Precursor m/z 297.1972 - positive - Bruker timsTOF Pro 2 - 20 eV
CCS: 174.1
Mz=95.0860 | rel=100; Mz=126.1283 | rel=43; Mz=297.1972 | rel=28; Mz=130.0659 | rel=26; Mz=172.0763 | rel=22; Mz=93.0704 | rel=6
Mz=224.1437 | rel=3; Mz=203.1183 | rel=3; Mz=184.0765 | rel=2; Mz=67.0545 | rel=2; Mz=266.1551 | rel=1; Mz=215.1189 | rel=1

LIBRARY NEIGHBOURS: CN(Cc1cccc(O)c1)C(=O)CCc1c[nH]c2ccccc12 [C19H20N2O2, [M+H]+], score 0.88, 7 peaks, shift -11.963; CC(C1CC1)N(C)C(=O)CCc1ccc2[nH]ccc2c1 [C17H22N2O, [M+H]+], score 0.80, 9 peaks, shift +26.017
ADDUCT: [M+H]+
FORMULA: C19H24N2O
SMILES: CN(C(=O)CCc1ccc2[nH]ccc2c1)C(C1CC1)C1CC1
